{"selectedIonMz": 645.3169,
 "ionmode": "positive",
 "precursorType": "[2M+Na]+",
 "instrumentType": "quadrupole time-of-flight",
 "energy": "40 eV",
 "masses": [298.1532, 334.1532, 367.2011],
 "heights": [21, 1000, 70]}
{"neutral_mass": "311.1634", "precursor_ion": "C36H42N6NaO4+", "fragments": "334.1532 C18H21N3NaO2+", "formula": "C18H21N3O2", "smiles": "CC1CN(C(=O)c2cc3n(n2)CCCC3)Cc2ccccc2O1"}
